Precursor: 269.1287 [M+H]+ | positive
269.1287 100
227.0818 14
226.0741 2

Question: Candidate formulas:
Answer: C16H16N2O2 (+0.9 ppm), C9H16N8S (-1.6 ppm), C13H20ClF3 (+3.2 ppm), C11H17ClN6 (+4.1 ppm); 10 CHNOPSFCl formulas within 5 ppm
Question: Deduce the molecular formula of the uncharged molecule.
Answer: C16H16N2O2
Question: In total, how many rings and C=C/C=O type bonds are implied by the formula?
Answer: 10
Question: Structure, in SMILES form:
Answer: CC(C)Oc1ccccc1-c1cnc2c(c1)CC(=O)N2
Question: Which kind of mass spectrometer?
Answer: Orbitrap ID-X
Question: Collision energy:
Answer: NCE 20
